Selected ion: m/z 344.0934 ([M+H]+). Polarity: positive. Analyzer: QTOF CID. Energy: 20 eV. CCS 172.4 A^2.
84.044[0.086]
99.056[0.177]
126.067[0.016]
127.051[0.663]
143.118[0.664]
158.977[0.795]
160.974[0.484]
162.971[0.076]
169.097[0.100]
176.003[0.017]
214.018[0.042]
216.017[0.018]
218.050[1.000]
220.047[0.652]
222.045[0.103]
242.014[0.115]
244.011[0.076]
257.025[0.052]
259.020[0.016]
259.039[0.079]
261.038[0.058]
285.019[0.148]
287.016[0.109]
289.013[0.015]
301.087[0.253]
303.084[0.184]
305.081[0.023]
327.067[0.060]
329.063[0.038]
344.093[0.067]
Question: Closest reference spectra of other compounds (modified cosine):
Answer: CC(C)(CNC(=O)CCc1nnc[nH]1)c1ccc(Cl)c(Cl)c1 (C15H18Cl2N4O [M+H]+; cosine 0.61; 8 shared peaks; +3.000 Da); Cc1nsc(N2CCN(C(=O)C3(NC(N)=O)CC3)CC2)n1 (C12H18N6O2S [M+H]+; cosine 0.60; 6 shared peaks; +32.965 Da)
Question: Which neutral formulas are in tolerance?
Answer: C15H19Cl2N3O2 (+2.0 ppm), C14H19ClN3O3P (+2.5 ppm), C21H13NO4 (+4.9 ppm), C8H16Cl2FN9O (+6.5 ppm); 90 CHNOPSFCl formulas within 10 ppm
Question: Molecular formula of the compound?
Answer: C15H19Cl2N3O2
Question: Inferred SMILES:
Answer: CC(C)N(Cc1ccc(Cl)c(Cl)c1)C(=O)C1(NC(N)=O)CC1
Question: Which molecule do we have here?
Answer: 1-(carbamoylamino)-N-[(3,4-dichlorophenyl)methyl]-N-(propan-2-yl)cyclopropane-1-carboxamide
